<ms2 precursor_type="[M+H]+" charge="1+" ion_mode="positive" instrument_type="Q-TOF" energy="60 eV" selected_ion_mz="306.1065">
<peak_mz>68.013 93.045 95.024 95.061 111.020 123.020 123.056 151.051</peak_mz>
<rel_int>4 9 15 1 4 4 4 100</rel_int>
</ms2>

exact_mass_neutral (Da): 305.0987. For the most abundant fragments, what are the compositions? 95.024 C4H3N2O+; 93.045 C5H5N2+; 68.013 C3H2NO+. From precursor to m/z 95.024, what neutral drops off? C8H12F3NO2. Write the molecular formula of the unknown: C12H14F3N3O3. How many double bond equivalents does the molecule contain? 6. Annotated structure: COC1(C(F)(F)F)CN(C(=O)c2cc3n(n2)CCCO3)C1.
